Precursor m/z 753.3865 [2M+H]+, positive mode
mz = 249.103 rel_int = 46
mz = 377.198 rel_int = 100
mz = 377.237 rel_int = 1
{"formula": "C22H24N4O2", "groups": "amide, lactam, benzene ring, imidazole", "smiles": "Cc1ccc(C)c(-n2cnc3cc(C(=O)N4CCNC(=O)CC4C)ccc32)c1", "instrument": "Bruker timsTOF Pro 2", "collision_energy": "40 eV", "ccs": "274.5"}
